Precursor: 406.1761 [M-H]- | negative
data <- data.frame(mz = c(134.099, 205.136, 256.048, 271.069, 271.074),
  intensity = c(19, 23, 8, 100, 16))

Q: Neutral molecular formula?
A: C21H24F3N3O2
Q: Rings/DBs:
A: 10
Q: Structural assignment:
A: Cc1cc(C)c(NC(=O)CN(C)C(=O)NCc2cccc(C(F)(F)F)c2)c(C)c1
Q: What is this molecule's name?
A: 2-[methyl({[3-(trifluoromethyl)phenyl]methyl}carbamoyl)amino]-N-(2,4,6-trimethylphenyl)acetamide
Q: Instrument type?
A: Bruker timsTOF Pro 2
Q: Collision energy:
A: 20 eV
Q: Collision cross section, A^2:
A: 205.8
